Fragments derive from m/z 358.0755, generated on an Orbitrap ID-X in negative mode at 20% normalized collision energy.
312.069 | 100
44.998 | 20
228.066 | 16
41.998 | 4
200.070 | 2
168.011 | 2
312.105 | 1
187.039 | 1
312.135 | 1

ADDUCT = [M+HCOO]-
NEUTRAL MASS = 313.0773
CANDIDATE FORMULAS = C17H15NO3S (+0.1 ppm), C9H16F5NO3S (+0.6 ppm), C12H18F3NOS2 (-2.9 ppm), C10H18ClFN3O3P (+4.7 ppm); 27 CHNOPSFCl formulas within 5 ppm
FORMULA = C17H15NO3S
FRAGMENTS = 312.069 C17H14NO3S-, 228.066 C13H10NO3-, 41.998 CNO-
NEUTRAL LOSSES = CH2O2 (formic acid from the adduct) to 312.069
SMILES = O=C(NCC(O)c1ccc(-c2ccco2)cc1)c1cccs1
